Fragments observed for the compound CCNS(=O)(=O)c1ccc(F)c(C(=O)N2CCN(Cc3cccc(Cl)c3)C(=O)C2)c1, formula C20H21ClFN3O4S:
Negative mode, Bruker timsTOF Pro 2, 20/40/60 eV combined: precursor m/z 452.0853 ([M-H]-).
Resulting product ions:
strong (>30%): 452.086 [C20H20ClFN3O4S-] 432.081 [C20H19ClN3O4S-] 324.069
medium (5-30%): 307.064 [C18H12ClN2O-] 306.056 [C13H12N3O4S-] 239.049 238.041 199.051 [C11H7N2O2-] 193.992 [C8H4NO3S-] 146.025 130.030 [C8H4NO-] 108.013 [C2H6NO2S-]
weak (<5%): 406.102 289.054 251.049 215.046 209.038 202.034 195.000
